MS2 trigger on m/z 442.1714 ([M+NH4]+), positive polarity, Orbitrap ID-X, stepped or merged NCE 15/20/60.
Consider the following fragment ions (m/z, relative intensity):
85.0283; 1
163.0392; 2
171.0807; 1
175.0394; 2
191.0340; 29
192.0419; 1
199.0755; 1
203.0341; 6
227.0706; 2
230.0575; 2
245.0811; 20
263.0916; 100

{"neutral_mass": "424.1369", "formula": "C20H24O10", "rdbe": "9", "class": "Furanocoumarins", "name": "Isorutarin", "smiles": "CC(C)(OC1OC(CO)C(O)C(O)C1O)C1Cc2cc3ccc(=O)oc3c(O)c2O1"}
